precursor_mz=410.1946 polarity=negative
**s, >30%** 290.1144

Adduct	[M+HCOO]-
Candidate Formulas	C11H24F5N7O (+0.4 ppm), C19H31N3S2 (+1.3 ppm), C24H25F2N (+2.4 ppm), C17H33FNO2PS (+2.8 ppm), C18H27N3O5 (+3.6 ppm); 42 CHNOPSFCl formulas within 10 ppm
Formula	C18H27N3O5
Fragments	290.1144 C14H16N3O4-
Smiles	CC(C)(C)OC(=O)NCCC(=O)NC1CCN(C(=O)c2ccoc2)CC1
Instrument	Bruker timsTOF Pro 2
Collision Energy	20 eV
Ccs	199.5
